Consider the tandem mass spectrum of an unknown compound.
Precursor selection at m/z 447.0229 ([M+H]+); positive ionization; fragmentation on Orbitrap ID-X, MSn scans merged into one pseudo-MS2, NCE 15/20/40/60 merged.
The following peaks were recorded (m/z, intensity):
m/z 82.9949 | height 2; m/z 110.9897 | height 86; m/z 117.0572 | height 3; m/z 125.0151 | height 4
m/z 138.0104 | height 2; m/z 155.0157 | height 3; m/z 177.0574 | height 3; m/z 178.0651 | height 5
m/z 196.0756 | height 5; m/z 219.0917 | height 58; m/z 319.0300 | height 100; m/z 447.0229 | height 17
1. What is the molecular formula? C20H15ClN2O4S2
2. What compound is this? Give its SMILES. O=C(OCCN(C1=NS(=O)(=O)c2ccccc21)c1ccc(Cl)cc1)c1cccs1
